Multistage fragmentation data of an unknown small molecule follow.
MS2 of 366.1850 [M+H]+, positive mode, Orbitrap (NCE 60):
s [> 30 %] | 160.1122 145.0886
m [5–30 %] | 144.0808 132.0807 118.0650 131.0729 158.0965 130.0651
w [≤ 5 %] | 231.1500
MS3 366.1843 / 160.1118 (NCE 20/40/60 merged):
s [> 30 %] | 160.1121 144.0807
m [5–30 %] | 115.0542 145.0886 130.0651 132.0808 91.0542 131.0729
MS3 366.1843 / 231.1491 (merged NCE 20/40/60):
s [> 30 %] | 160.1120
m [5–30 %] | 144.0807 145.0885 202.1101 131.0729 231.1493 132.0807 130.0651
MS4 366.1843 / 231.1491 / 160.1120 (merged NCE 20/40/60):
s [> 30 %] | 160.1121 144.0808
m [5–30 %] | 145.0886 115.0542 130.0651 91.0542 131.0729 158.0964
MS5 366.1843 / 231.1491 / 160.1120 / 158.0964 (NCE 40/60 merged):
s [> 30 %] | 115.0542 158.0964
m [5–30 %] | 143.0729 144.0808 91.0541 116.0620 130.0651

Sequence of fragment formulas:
C18H28N3O3S+, minus C7H14N2O3S gives C11H14N+
C18H28N3O3S+, minus C4H9NO2S gives C14H19N2O+, minus C3H5NO gives C11H14N+, minus H2 gives C11H12N+
What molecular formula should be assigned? C18H27N3O3S
Identify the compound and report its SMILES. CN(C)c1ccc(C2(C(=O)NCCN3CCS(=O)(=O)CC3)CC2)cc1
